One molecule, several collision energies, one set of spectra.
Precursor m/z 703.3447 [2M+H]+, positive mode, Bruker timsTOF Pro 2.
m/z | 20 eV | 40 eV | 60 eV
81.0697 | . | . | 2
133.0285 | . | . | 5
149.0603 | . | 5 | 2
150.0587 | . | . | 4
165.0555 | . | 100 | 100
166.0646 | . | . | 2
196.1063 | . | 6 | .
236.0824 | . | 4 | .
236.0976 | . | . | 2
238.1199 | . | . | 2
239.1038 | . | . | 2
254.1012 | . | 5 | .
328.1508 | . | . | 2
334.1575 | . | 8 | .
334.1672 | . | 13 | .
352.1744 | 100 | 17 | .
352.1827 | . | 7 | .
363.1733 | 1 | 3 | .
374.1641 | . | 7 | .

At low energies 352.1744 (C18H26NO6+) dominates the spectrum; 165.0555 (C9H9O3+) does so at high energies.
Q: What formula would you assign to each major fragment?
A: 352.1744 C18H26NO6+; 334.1672 C18H24NO5+; 165.0555 C9H9O3+
Q: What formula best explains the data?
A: C18H25NO6
Q: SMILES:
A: COc1ccc(CNC(=O)C(C)OCC2CCCCO2)cc1C(=O)O
